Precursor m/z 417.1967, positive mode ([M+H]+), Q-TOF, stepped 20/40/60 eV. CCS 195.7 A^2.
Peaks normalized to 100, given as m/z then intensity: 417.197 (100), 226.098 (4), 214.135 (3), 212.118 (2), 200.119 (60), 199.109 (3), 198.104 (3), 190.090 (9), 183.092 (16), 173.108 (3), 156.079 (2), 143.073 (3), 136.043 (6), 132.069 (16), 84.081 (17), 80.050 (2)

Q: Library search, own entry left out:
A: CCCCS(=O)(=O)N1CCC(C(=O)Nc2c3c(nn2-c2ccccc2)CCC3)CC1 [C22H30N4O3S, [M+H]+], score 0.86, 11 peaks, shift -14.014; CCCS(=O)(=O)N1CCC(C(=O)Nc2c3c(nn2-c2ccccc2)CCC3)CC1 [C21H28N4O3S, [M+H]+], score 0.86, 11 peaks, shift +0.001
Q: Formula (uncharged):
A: C21H28N4O3S
Q: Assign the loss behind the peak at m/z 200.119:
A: C9H15NO3S
Q: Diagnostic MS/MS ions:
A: 84.081 = tetrahydropyridinium (piperidine type)
Q: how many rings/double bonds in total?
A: 10
Q: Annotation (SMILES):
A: n1c2c(c(NC(=O)C3CCCN(S(=O)(=O)CCC)C3)n1-c1ccccc1)CCC2
